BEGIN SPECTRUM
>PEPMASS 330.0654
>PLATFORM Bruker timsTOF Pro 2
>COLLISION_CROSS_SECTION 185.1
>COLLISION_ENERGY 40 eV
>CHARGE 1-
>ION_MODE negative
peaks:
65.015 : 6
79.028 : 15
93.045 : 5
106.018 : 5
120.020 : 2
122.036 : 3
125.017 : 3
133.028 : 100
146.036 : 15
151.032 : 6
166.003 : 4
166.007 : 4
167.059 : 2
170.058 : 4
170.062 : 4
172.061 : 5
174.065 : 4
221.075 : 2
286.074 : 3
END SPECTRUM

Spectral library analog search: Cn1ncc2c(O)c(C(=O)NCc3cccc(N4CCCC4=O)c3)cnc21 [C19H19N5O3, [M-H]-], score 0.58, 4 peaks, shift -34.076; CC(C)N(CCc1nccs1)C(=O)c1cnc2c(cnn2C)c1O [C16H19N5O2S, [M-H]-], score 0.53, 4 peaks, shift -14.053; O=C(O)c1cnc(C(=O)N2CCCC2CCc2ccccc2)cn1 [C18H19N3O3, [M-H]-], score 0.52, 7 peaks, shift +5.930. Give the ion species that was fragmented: [M-H]-. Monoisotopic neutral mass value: 331.0724. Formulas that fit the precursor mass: C16H14ClN3O3 (+0.9 ppm), C7H15F5N3O4P (+1.9 ppm), C17H17NO2S2 (+7.9 ppm); 73 CHNOPSFCl formulas within 10 ppm. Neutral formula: C16H14ClN3O3. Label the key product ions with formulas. 286.074 C15H13ClN3O-, 174.065 C9H8N3O-, 151.032 C9H8Cl-, 146.036 C7H4N3O-, 125.017 C7H6Cl-, 122.036 C5H4N3O-, 93.045 C5H5N2-, 79.028 C4H3N2-. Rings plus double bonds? 11. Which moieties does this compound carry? carboxylic acid, amide, benzene ring, pyrrolidine, aryl chloride. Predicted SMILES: O=C(O)c1cnc(C(=O)N2CCCC2c2ccccc2Cl)cn1.
